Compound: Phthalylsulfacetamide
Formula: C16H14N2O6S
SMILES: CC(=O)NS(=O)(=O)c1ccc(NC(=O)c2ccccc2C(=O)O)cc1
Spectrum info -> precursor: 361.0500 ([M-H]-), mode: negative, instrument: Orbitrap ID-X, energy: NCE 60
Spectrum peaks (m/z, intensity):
41.9981 95 CNO-
77.9651 19 NO2S-
79.9569 98 O3S-
92.0503 10 C6H6N-
118.0292 12 C7H4NO-
120.9834 55 C2H3NO3S-
196.0762 100 C13H10NO-
